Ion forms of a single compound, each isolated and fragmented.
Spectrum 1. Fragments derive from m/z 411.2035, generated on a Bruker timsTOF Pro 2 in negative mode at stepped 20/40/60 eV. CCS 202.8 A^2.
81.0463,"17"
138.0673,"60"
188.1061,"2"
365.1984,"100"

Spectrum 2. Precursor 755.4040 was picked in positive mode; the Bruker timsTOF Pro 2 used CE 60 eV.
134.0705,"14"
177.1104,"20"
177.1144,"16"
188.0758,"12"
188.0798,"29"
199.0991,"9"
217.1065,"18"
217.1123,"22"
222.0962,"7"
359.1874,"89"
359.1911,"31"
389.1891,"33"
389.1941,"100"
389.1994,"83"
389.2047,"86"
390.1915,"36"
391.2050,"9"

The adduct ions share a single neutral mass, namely 366.2053 from 411.2035 as [M+HCOO]-, 366.2074 from 755.4040 as [2M+Na]+.
formula: C21H26N4O2
fragments: from the [M+HCOO]- precursor, 365.1984 C21H25N4O2-; 138.0673 C6H8N3O-; 81.0463 C4H5N2-
smiles: Cc1cc(C(=O)N(C)C2CN(C(=O)CC3CC3Cc3ccccc3)C2)[nH]n1
name: rac-N-(1-{2-[(1R,2R)-2-benzylcyclopropyl]acetyl}azetidin-3-yl)-N,3-dimethyl-1H-pyrazole-5-carboxamide
